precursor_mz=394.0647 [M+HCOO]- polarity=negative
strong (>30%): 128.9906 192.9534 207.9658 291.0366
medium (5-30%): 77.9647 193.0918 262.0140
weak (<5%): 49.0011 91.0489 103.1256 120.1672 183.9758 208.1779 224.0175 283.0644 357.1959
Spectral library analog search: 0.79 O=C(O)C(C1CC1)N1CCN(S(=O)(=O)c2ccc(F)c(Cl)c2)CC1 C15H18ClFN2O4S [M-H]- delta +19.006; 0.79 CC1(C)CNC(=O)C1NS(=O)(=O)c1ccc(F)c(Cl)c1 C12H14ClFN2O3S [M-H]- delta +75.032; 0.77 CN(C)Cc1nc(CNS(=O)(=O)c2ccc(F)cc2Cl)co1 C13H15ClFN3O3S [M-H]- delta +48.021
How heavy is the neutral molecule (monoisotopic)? 349.0663
Give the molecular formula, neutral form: C13H17ClFN3O3S
Precursor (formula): C14H18ClFN3O5S-
Identify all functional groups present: sulfonamide, urea, benzene ring, piperidine, aryl fluoride, aryl chloride
In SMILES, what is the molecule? CNC(=O)NC1CCCN(S(=O)(=O)c2ccc(F)c(Cl)c2)C1
Name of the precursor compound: 1-[1-(3-chloro-4-fluorobenzenesulfonyl)piperidin-3-yl]-3-methylurea
Instrument: Bruker timsTOF Pro 2
Energy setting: 60 eV
Collision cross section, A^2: 177.9
